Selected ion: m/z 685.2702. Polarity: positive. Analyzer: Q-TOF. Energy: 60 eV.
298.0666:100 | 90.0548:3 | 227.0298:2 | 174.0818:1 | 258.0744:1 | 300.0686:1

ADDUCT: [2M+Na]+
NEUTRAL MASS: 331.1395
FORMULA: C16H20F3NO3
PRECURSOR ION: C32H40F6N2NaO6+
FRAGMENTS: 90.0548 C3H8NO2+
SMILES: CN(CC(=O)OC(C)(C)C)C(=O)Cc1ccc(C(F)(F)F)cc1
